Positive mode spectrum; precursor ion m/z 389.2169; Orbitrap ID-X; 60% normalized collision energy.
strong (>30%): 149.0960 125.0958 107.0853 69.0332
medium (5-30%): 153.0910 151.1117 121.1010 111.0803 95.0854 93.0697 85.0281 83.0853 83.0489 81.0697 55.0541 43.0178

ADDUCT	[M+H]+
FORMULA	C19H32O8
FRAGMENTS	151.1117 C10H15O+, 149.0960 C10H13O+, 125.0958 C8H13O+, 121.1010 C9H13+, 111.0803 C7H11O+, 107.0853 C8H11+, 69.0332 C4H5O+, 55.0541 C4H7+
CLASS	Lipids and lipid-like molecules > Fatty Acyls > Fatty acyl glycosides
NP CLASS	Terpenoids / Apocarotenoids
SMILES	CC1=CC(=O)CC(C)(C)C1(O)CCC(C)OC1OC(CO)C(O)C(O)C1O
NAME	icariside B5
REPORTED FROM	Sarcandra glabra, Camellia sinensis
